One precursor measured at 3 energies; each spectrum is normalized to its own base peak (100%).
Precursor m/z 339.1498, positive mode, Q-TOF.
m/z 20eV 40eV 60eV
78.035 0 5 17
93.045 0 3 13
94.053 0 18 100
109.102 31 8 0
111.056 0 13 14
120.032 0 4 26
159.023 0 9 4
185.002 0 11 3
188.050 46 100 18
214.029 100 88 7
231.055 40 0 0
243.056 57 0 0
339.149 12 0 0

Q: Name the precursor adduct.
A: [M+H]+
Q: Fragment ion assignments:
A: 243.056 C8H11N4O3S+, 185.002 C6H5N2O3S+, 120.032 C6H4N2O+, 109.102 C8H13+, 94.053 C5H6N2+, 93.045 C5H5N2+, 78.035 C5H4N+
Q: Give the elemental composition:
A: C15H22N4O3S
Q: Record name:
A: 3-[(1-cyclopropylcyclobutyl)methyl]-1-[5-(methylsulfamoyl)pyridin-2-yl]urea
Q: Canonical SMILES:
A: CNS(=O)(=O)c1ccc(NC(=O)NCC2(C3CC3)CCC2)nc1
